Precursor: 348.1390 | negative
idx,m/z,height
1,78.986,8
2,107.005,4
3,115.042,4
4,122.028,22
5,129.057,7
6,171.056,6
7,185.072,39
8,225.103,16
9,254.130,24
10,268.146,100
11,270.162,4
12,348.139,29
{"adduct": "[M-H]-", "neutral_mass": "349.1460", "candidate_formulas": "C17H23N3O3S (+0.8 ppm), C14H24FN3O4S (-2.5 ppm), C9H19F4N7O3 (-6.5 ppm), C13H19N9OS (+8.4 ppm); 60 CHNOPSFCl formulas within 10 ppm", "formula": "C17H23N3O3S", "smiles": "CCN(C1CCN(C(=O)c2ccc3cc[nH]c3c2)CC1)S(C)(=O)=O", "instrument": "Bruker timsTOF Pro 2", "collision_energy": "40 eV", "ccs": "191.3"}
